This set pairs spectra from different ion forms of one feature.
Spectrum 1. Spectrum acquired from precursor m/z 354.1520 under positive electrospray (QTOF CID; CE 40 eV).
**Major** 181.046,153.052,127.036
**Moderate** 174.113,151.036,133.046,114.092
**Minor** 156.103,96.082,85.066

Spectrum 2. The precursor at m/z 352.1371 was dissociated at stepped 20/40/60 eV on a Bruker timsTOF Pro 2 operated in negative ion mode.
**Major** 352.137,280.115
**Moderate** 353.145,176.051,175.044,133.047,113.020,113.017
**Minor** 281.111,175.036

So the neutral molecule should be 353.1447 from 354.1520 as [M+H]+; 353.1444 from 352.1371 as [M-H]-.
Molecular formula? C18H21F2NO4
Which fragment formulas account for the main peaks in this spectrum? from the [M-H]- precursor, 280.115 C15H16F2NO2-; 175.044 C10H6FNO-; 113.020 C6H3F2-
Assigned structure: O=C(O)CCN(CC1CCCO1)C(=O)C1CC1c1c(F)cccc1F
What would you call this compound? 3-{1-[2-(2,6-difluorophenyl)cyclopropyl]-N-[(oxolan-2-yl)methyl]formamido}propanoic acid
